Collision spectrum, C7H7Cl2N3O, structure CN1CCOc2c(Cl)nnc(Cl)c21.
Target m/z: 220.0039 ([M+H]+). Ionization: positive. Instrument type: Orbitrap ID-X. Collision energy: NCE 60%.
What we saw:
42.0337,999
52.0180,106
56.0493,197
79.0288,214
80.0128,212
87.9946,115
93.0445,216
120.0555,152
163.9539,123
175.9779,174
178.9777,178
184.0274,200
